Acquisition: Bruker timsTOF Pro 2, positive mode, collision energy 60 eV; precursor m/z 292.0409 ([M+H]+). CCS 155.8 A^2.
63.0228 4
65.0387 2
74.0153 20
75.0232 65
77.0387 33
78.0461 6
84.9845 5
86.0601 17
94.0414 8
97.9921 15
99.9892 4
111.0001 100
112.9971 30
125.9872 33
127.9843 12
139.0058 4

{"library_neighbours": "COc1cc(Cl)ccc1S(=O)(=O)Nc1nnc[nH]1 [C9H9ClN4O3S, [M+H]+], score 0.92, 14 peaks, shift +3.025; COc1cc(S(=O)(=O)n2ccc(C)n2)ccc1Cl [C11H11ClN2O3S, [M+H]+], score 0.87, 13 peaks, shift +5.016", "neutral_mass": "291.0332", "formula": "C11H14ClNO4S", "fragments": "111.0001 C6H4Cl+; 86.0601 C4H8NO+; 77.0387 C6H5+; 75.0232 C6H3+; 74.0153 C6H2+", "diagnostic_ions": "77.0387 = phenyl", "groups": "methoxy, sulfonamide, benzene ring, morpholine, aryl chloride", "smiles": "COc1ccc(Cl)cc1S(=O)(=O)N1CCOCC1", "name": "4-(5-chloro-2-methoxybenzenesulfonyl)morpholine"}
